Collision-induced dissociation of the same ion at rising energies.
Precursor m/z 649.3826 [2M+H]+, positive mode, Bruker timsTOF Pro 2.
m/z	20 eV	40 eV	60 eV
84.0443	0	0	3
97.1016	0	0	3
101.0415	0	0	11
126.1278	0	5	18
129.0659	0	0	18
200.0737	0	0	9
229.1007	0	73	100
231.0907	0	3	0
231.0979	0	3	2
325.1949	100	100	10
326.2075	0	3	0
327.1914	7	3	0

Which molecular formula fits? C17H28N2O2S
Assigned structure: O=C(NC1CCSCC1)C1CC(=O)N(C2CCCCCC2)C1
Identity: 1-cycloheptyl-5-oxo-N-(thian-4-yl)pyrrolidine-3-carboxamide
